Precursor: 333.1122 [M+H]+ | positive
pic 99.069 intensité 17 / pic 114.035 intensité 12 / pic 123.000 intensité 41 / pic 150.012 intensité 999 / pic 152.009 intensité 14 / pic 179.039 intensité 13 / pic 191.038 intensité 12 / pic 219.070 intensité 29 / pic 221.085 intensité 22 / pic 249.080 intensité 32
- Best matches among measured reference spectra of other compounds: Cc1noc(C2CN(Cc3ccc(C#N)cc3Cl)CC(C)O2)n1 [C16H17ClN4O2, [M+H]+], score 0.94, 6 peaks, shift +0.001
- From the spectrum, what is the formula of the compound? C16H17ClN4O2
- Fragment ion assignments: 249.080 C13H14ClN2O+; 150.012 C8H5ClN+; 123.000 C7H4Cl+
- Can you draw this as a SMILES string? Cc1noc(C2CN(Cc3ccc(Cl)cc3C#N)CC(C)O2)n1
- MS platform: Bruker timsTOF Pro 2
- CE: 40 eV
- CCS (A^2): 180.8
